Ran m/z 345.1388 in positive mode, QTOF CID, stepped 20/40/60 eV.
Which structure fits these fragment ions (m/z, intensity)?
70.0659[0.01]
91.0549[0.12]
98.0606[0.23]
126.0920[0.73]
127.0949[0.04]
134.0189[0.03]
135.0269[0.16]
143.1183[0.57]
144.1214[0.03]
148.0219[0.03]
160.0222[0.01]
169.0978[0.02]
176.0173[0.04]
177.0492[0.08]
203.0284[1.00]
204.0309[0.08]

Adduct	[M+H]+
Precursor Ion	C17H21N4O2S+
Formula	C17H20N4O2S
Rdbe	10
Smiles	O=C(NCCCN1CCCC1=O)Nc1nc(-c2ccccc2)cs1
